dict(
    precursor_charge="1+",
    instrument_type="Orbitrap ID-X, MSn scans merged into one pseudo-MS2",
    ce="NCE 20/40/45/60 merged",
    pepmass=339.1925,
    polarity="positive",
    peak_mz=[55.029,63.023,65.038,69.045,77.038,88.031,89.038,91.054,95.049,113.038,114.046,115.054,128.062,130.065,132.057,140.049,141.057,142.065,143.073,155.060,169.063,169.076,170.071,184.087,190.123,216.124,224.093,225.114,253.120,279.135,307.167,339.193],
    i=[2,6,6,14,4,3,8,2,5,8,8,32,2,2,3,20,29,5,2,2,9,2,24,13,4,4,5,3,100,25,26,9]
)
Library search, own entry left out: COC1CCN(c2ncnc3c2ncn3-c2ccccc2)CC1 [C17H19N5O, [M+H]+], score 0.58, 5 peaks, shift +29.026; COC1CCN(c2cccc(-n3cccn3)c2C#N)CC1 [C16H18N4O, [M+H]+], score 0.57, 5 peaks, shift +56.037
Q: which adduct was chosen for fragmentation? [M+H]+
Neutral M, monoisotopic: 338.1855
Composition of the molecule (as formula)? C18H22N6O
Count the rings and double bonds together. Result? 11
Which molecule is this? 4-methoxy-1-[4-methyl-5-(3-phenyl-1H-pyrazol-5-yl)-4H-1,2,4-triazol-3-yl]piperidine
Structural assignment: c1ccccc1-c1cc(-c2nnc(N3CCC(OC)CC3)n2C)[nH]n1
